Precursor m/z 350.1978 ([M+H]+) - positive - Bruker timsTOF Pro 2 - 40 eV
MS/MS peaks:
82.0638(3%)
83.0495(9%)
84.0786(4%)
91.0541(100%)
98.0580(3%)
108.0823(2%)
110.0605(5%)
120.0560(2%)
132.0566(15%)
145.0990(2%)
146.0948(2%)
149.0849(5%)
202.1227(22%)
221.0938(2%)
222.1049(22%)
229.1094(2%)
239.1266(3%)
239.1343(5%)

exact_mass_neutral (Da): 349.1903
Best-matching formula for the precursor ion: C20H24N5O+
Product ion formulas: 202.1227 C13H16NO+, 132.0566 C7H6N3+, 110.0605 C6H8NO+, 91.0541 C7H7+, 83.0495 C5H7O+
What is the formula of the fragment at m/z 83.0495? C5H7O+
Which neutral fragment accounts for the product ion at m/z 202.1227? C7H8N4
Diagnostic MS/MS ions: 91.0541 = benzyl/tropylium
What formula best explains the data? C20H23N5O
Anyone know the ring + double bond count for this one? 12
What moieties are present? amide, tertiary amine, benzene ring, pyridine, pyrrolidine, imidazole
Top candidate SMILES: CC1CN(Cc2ccccc2)CC1C(=O)NCc1nc2cccnc2[nH]1
